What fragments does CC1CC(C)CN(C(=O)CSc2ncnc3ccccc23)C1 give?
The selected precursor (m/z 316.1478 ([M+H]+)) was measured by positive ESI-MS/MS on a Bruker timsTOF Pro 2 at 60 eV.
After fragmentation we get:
abundant, 30-100%: 70.065 [C4H8N+], 83.086 [C6H11+], 112.112 [C7H14N+], 126.128 [C8H16N+], 131.061 [C8H7N2+]. less abundant, 5-30%: 95.086 [C7H11+], 129.045 [C8H5N2+], 175.033 [C9H7N2S+].
Collision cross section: 179.4
